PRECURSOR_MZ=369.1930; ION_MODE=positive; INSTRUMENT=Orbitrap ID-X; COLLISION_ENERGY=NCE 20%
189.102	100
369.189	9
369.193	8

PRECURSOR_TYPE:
[M+H]+
Computed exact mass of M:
368.1848
Composition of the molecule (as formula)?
C20H24N4O3
State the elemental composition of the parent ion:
C20H25N4O3+
Annotate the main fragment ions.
189.102 C11H13N2O+
